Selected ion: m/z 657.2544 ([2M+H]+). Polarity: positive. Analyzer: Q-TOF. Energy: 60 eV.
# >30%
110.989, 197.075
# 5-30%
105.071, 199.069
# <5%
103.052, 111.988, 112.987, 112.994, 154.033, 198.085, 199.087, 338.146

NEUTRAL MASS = 328.1245
PRECURSOR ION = C36H41N4O4S2+
FORMULA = C18H20N2O2S
RDBE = 10
GROUPS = amide, benzene ring, piperazine, thiophene
SMILES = c1sccc1C(=O)N1CCN(C(=O)Cc2cccc(C)c2)CC1
